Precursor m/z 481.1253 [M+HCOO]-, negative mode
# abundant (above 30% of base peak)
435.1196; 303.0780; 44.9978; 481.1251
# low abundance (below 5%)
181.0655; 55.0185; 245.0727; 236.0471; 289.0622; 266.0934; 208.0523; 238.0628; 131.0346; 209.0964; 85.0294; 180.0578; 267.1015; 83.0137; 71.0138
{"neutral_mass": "436.1289", "formula": "C22H25ClO7", "fragments": "435.1196 C22H24ClO7-; 303.0780 C17H16ClO3-; 181.0655 C13H9O-", "smiles": "CCOc1ccc(Cc2cc(C34OCC(CO)(O3)C(O)C(O)C4O)ccc2Cl)cc1", "name": "Ertugliflozin", "instrument": "Orbitrap ID-X, MSn scans merged into one pseudo-MS2", "collision_energy": "NCE 15/20/40/60 merged"}
